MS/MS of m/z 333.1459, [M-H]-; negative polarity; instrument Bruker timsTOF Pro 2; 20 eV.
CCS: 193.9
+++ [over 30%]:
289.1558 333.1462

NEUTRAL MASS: 334.1529
FORMULA: C17H22N2O5
SMILES: CCOC1CC(NC(=O)c2ccc(C(=O)O)cn2)C12CCOCC2
